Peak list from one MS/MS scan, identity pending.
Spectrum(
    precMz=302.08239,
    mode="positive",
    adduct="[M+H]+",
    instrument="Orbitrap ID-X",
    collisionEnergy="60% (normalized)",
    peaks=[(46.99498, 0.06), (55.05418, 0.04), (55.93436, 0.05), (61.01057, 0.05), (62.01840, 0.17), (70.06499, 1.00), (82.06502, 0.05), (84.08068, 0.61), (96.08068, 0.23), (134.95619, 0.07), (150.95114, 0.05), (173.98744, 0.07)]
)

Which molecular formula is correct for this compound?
C13H17Cl2N3O
Canonical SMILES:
NCC1CCN(CC(=O)Nc2cc(Cl)ccc2Cl)C1
